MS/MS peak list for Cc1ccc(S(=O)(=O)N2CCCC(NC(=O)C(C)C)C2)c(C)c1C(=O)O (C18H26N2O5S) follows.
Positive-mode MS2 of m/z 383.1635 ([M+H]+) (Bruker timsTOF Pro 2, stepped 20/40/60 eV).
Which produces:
365.1534 999 C18H25N2O4S+
383.1639 211 C18H27N2O5S+
149.0603 206 C9H9O2+
296.0966 113 C14H18NO4S+
278.0848 96 C14H16NO3S+
131.0497 91 C9H7O+
213.0221 89 C9H9O4S+
CCS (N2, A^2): 187.6
